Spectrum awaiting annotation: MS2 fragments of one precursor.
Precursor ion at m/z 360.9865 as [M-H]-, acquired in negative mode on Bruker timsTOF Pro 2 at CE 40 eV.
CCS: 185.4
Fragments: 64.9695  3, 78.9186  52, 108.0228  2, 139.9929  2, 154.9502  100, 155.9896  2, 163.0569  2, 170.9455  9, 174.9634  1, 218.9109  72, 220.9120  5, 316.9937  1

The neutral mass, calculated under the [M-H]- assumption, is 360.9865 + 1.0073 = 361.9938 Da.
Allowing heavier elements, C12H15BrN2O4S fits at +0.5 ppm (RDBE 6).
Fragment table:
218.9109 C6H4BrO2S-, loss of C6H10N2O2
170.9455 C6H4BrO-, loss of C6H10N2O3S
154.9502 C6H4Br-, loss of C6H10N2O4S
78.9186 Br-, loss of C12H14N2O4S; bromide
64.9695 HO2S-, loss of C12H13BrN2O2
Likely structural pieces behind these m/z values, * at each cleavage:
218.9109 *c1ccc(S(*)(=O)=O)c(Br)c1
154.9502 *c1ccc(*)c(Br)c1
Identified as 3-bromo-4-[(4-methylpiperazin-1-yl)sulfonyl]benzoic acid (C12H15BrN2O4S); SMILES: CN1CCN(S(=O)(=O)c2ccc(C(=O)O)cc2Br)CC1
Heads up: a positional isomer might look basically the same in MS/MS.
